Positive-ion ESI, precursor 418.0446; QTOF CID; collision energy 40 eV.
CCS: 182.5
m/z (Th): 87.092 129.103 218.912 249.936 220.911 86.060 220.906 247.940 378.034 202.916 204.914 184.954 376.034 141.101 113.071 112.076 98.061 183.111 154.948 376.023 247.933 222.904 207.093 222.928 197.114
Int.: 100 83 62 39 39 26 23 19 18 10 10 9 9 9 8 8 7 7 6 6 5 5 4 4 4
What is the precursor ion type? [M+H]+. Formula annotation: C15H20BrN3O4S. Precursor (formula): C15H21BrN3O4S+. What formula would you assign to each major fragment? 247.940 C7H7BrNO2S+; 218.912 C6H4BrO2S+; 129.103 C6H13N2O+; 87.092 C4H11N2+; 86.060 C4H8NO+. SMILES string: CC(=O)N1CCN(C(=O)CCNS(=O)(=O)c2ccc(Br)cc2)CC1.
